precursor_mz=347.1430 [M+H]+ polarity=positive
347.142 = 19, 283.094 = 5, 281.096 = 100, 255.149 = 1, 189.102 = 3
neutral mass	346.1351
candidate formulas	C12H28Cl2N4OS (-1.1 ppm), C18H22N2O3S (+1.8 ppm), C16H24FO5P (+3.4 ppm), C11H23FN2O9 (-8.8 ppm); 78 CHNOPSFCl formulas within 10 ppm
formula	C18H22N2O3S
fragments	281.096 C13H17N2O3S+
smiles	Cc1ccc(NC(=O)C2CC3C=CC2C3)cc1N1CCCS1(=O)=O
instrument	Bruker timsTOF Pro 2
collision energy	20 eV
ccs	188.1
